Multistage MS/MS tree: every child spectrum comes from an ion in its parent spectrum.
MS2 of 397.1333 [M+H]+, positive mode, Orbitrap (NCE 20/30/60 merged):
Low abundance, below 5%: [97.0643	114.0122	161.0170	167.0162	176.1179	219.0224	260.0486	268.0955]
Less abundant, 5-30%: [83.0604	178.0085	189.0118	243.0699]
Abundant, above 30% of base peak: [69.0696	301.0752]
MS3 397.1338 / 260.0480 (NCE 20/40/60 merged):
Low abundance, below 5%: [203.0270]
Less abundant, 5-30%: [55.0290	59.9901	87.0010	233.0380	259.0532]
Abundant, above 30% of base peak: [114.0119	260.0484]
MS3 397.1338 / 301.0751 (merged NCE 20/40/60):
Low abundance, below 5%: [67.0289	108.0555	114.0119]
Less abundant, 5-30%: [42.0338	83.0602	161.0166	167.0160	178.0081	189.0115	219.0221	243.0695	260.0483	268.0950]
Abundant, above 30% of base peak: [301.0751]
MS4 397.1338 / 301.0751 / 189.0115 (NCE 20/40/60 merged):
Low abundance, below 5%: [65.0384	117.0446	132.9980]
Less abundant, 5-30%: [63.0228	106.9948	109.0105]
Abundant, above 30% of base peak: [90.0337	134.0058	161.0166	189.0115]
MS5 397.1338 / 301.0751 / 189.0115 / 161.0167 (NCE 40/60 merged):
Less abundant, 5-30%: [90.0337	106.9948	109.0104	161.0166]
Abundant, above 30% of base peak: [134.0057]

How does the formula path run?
C20H21N4O3S+, minus C6H8O gives C14H13N4O2S+
FORMULA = C20H20N4O3S
SMILES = Cc1cc(NC(=O)C2CCCC2)n(-c2nc(-c3ccc4c(c3)OCO4)cs2)n1
